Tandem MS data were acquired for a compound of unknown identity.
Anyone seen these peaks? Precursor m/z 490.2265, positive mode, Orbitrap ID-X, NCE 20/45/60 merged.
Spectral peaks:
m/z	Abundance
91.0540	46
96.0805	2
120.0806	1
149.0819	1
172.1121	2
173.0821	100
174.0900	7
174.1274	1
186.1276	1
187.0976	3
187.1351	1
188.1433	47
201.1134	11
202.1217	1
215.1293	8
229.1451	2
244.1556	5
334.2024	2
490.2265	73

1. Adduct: [M+H]+
2. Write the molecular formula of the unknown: C27H31N5O2S
3. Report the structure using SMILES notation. Cc1ccc(S(=O)(=O)n2ccc3c(N(C)C4CN(Cc5ccccc5)CCC4C)ncnc32)cc1
